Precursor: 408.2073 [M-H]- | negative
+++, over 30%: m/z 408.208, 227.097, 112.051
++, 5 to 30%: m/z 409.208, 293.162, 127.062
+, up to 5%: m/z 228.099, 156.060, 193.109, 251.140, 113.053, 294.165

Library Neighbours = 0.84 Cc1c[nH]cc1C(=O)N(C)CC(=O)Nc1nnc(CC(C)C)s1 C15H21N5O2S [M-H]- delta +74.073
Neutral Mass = 409.2148
Candidate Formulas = C19H31N5O3S (-0.5 ppm), C17H33FN3O5P (+1.0 ppm), C17H25F2N9O (-1.1 ppm), C20H37Cl2NO3 (-1.2 ppm), C13H31ClF3N7O2 (-8.3 ppm); 70 CHNOPSFCl formulas within 10 ppm
Formula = C19H31N5O3S
Fragments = 227.097 C9H15N4OS-, 156.060 C6H10N3S-
Smiles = CC(=O)N1CCC(CCC(=O)N(C)CC(=O)Nc2nnc(CC(C)C)s2)CC1
Instrument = Bruker timsTOF Pro 2
Collision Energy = 20/40/60 eV combined
Ccs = 201.0
